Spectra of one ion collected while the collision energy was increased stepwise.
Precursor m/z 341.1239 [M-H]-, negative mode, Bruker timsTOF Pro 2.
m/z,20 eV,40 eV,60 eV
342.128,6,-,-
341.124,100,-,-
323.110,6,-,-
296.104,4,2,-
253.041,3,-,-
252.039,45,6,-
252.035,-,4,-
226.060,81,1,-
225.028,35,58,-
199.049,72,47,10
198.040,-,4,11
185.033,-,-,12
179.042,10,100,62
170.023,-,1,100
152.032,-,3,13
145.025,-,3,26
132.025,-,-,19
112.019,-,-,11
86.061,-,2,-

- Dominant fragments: 252.039 C11H5F3N3O-; 226.060 C10H7F3N3-; 145.025 C7H4F3-
- Top-ranked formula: C15H17F3N4O2
- 2D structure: CC(CO)N(C)C(=O)Nc1cnn(-c2ccc(C(F)(F)F)cc2)c1
